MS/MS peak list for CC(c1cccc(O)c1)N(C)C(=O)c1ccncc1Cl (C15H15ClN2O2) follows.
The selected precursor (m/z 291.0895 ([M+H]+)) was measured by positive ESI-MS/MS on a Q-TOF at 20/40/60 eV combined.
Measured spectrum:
minor, ≤ 5 %: 77.040 [C6H5+], 103.055 [C8H7+], 91.055 [C7H7+], 143.038 [C6H8ClN2+], 113.003
moderate, 5–30 %: 171.033 [C7H8ClN2O+], 78.035 [C5H4N+], 121.065 [C8H9O+], 130.006
major, > 30 %: 114.011 [C5H5ClN+], 291.090 [C15H16ClN2O2+], 150.092 [C9H12NO+]
